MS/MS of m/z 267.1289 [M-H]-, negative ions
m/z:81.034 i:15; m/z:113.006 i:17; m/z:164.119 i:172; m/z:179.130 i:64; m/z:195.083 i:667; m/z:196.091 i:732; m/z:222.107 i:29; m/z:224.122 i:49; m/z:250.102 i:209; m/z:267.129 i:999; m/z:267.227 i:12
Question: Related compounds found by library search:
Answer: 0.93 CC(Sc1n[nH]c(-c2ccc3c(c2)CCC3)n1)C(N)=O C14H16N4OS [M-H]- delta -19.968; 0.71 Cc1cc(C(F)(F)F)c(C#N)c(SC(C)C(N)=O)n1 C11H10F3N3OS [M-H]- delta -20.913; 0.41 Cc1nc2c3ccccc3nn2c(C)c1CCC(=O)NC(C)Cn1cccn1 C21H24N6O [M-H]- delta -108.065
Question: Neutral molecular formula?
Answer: C12H20N4OS
Question: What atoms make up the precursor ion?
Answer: C12H19N4OS-
Question: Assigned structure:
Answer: CC(Sc1nc(CCC2CCCC2)n[nH]1)C(N)=O
Question: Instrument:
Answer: Bruker timsTOF Pro 2
Question: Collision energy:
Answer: stepped 20/40/60 eV
Question: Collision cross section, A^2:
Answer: 168.4
